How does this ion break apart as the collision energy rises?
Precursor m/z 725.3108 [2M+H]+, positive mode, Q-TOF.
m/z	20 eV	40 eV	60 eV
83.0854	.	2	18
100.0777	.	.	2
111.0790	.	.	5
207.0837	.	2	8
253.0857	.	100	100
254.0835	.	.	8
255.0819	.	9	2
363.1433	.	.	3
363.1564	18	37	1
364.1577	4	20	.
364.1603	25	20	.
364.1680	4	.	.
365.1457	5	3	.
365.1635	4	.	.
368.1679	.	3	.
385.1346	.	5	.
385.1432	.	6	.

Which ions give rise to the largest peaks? 83.0854 C6H11+
Which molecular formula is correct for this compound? C15H26N2O6S
Compound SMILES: CS(=O)(=O)N(CC(=O)O)CC1CN(C(=O)C2CCCCC2)CCO1
